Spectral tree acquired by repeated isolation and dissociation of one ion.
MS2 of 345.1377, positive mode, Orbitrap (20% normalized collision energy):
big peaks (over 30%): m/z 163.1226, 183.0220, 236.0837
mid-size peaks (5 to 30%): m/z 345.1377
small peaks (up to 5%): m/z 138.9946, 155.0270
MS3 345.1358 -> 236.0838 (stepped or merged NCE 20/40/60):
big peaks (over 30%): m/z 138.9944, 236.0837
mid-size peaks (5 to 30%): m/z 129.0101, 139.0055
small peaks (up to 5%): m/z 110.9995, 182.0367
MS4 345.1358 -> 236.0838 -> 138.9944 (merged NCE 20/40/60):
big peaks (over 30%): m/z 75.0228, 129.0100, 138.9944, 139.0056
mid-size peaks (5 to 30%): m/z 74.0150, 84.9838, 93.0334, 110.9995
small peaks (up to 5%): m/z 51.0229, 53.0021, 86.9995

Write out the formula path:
C17H21N4O2S+ -(C6H7NO)-> C11H14N3OS+
ADDUCT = [M+H]+
FORMULA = C17H20N4O2S
SMILES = Cc1cc(=O)nc(SCC(=O)N2CCN(c3ccccc3)CC2)[nH]1
